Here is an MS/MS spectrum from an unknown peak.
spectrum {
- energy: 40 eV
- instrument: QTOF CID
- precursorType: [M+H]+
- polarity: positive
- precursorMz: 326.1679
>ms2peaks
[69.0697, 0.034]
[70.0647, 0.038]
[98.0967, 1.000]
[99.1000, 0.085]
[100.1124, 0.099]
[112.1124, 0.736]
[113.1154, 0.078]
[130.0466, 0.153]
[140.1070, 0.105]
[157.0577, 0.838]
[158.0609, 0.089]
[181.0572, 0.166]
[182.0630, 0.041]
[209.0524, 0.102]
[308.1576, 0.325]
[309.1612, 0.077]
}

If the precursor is [M+H]+, then M = 326.1679 - 1.0073 = 325.1606 Da.
Exam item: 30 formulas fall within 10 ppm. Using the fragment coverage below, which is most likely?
C11H27N5O2S2 0.0 ppm, 79%
C17H25FNO2P -0.2 ppm, 79%
C16H21F2N3O2 +1.4 ppm, 86%
C9H18F3N9O +6.1 ppm, 82%
Fragment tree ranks C16H21F2N3O2 first (+1.4 ppm, RDBE 7).
Subformula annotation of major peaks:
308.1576 C16H20F2N3O+, loss of water (H2O)
181.0572 C9H7F2N2+, loss of C7H15NO2
157.0577 C7H7F2N2+, loss of C9H15NO2
112.1124 C7H14N+, loss of C9H8F2N2O2
98.0967 C6H12N+, loss of C10H10F2N2O2
Substructure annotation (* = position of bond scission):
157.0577 *CNc1cc(F)c(F)cc1N*
98.0967 *N1CCCC(C)C1
These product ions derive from CC(=O)Nc1cc(F)c(F)cc1NCC(=O)N1CCCC(C)C1, molecular formula C16H21F2N3O2.
